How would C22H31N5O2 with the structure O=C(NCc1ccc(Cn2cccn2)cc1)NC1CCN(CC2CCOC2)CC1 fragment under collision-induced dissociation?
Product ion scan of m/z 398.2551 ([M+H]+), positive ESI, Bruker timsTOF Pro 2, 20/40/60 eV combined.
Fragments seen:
398.255 999 C22H32N5O2+
330.218 134 C19H28N3O2+
229.134 24 C14H17N2O+
211.144 411 C11H19N2O2+
185.165 246 C10H21N2O+
171.092 57 C11H11N2+
168.139 108 C10H18NO+
166.123 20 C10H16NO+
139.087 125 C7H11N2O+
120.081 41 C8H10N+
98.097 640 C6H12N+
96.081 27 C6H10N+
70.066 43 C4H8N+
